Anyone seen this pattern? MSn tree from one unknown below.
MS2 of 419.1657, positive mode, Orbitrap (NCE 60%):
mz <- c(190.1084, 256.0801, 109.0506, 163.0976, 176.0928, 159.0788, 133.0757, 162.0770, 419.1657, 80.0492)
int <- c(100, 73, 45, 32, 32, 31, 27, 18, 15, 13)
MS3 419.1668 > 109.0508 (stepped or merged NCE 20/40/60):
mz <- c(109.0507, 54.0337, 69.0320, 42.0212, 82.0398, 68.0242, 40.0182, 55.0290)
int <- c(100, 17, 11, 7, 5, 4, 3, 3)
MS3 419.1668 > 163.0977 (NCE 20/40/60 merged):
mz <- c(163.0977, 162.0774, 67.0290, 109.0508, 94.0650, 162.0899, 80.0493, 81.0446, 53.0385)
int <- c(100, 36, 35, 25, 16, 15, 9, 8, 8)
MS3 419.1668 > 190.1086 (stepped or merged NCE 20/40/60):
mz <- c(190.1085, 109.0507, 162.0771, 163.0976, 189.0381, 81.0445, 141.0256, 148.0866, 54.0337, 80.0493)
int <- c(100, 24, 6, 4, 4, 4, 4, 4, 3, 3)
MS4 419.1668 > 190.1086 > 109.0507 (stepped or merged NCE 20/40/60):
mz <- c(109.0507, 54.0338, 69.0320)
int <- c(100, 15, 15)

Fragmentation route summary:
C17H18F3N10+ -(C8H6F3N5)-> C9H12N5+
Q: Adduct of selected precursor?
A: [M+H]+
Q: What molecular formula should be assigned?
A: C17H17F3N10
Q: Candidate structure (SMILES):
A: Cc1nc2ncnn2c(N2CCN(c3ccc4nnc(C(F)(F)F)n4n3)CC2)c1C
